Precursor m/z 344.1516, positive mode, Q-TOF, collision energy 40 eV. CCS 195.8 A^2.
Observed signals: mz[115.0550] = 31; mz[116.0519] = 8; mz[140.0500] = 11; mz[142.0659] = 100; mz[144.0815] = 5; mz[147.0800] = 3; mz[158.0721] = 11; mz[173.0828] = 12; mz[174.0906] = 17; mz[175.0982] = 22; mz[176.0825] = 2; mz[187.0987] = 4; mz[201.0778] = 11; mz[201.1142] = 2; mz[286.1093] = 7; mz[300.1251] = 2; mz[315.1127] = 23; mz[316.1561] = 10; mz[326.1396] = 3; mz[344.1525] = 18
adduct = [M+H]+
neutral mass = 343.1433
formula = C20H17N5O
rdbe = 15
smiles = Cc1nc(-c2cccc(NC(=O)C3(c4ccc(C#N)cc4)CC3)c2)n[nH]1
